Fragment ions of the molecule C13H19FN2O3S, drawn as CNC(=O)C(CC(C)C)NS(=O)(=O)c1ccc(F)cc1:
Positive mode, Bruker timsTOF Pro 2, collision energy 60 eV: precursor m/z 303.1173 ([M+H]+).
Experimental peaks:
above 30% of base peak | 95.0298 [C6H4F+]
5-30% | 75.0233 [C6H3+],74.0156 [C6H2+]
below 5% | 123.0352,115.0026 [C5H4FS+]
